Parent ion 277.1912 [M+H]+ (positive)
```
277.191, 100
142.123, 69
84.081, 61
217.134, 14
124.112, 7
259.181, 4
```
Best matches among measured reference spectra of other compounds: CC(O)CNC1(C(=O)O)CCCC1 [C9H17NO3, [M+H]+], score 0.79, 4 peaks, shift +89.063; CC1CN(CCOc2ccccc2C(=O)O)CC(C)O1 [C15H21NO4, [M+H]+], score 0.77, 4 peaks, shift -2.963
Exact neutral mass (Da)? 276.1838
Which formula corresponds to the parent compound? C16H24N2O2
Predicted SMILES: Cc1ccccc1NC(=O)CN1CCCC1CC(C)O
Instrument: Orbitrap ID-X
Which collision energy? NCE 20
